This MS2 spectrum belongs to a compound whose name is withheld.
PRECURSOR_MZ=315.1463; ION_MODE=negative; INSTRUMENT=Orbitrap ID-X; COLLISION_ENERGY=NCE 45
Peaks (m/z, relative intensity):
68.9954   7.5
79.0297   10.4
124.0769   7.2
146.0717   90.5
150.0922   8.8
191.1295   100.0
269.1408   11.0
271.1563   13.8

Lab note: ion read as [M-H]-, so M = 315.1463 + 1.0073 = 316.1536 Da.
Exam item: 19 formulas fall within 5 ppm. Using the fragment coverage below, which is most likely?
C16H20N4O3 +0.1 ppm, 97%
C11H21ClN8O +2.8 ppm, 87%
C10H21N8O2P +3.4 ppm, 97%
C13H21FN4O4 -3.5 ppm, 97%
Coverage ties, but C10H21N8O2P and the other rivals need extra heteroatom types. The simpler C16H20N4O3 is right (+0.1 ppm; RDBE 9).
With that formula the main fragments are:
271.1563 C15H19N4O-, loss of carbon dioxide (CO2)
269.1408 C15H17N4O-, loss of formic acid (or H2O + CO) (CH2O2)
191.1295 C10H15N4-, loss of C6H4O3
146.0717 C8H8N3-, loss of C8H11NO3
124.0769 C7H10NO-, loss of C9H9N3O2
Substructures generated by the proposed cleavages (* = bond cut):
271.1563 *CC1CCCN(C(=O)c2cnc3c(c2)c(C)nn3C)C1
269.1408 *CC1CCCN(C(=O)c2cnc3c(c2)c(C)nn3C)C1
146.0717 *c1cnc2c(c1)c(C)nn2C
Confirmed: Cc1nn(C)c2ncc(C(=O)N3CCCC(CC(=O)O)C3)cc12 (C16H20N4O3).
